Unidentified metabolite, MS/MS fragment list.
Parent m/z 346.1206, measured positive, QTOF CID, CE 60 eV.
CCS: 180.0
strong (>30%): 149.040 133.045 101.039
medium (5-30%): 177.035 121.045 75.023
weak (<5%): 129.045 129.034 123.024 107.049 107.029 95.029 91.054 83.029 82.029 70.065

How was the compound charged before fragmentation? [M+H]+. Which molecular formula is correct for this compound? C17H16FN3O4. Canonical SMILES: Cc1noc(C2CC(O)CN2C(=O)C2=Cc3cc(F)ccc3OC2)n1. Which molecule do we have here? (3S,5R)-1-(6-fluoro-2H-chromene-3-carbonyl)-5-(3-methyl-1,2,4-oxadiazol-5-yl)pyrrolidin-3-ol.
